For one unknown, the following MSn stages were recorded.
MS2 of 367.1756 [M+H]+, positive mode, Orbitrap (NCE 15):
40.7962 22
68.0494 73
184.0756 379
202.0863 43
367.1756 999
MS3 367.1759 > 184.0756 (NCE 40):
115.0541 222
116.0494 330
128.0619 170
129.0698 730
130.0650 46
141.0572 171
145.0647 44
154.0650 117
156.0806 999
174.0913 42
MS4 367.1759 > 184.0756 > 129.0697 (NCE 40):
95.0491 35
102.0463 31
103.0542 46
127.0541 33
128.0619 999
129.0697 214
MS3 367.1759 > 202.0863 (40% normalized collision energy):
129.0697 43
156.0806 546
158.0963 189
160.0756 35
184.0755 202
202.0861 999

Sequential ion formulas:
C20H23N4O3+ -(C8H13N3O2)-> C12H10NO+ -(C2HNO)-> C10H9+
formula: C20H22N4O3
smiles: C1(O)CC(c2nnc(CC)o2)N(C(=O)c2cc3ccc(C)cc3nc2C)C1
